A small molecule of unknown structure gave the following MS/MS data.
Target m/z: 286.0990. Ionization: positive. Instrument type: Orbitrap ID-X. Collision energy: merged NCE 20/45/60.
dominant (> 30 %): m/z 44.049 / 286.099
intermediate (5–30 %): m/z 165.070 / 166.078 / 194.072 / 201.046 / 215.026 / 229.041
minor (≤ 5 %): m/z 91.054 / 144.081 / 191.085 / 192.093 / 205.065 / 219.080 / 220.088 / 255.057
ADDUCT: [M+H]+
FORMULA: C17H16ClNO
NAME: Asenapine
SMILES: CN1CC2c3ccccc3Oc3ccc(Cl)cc3C2C1
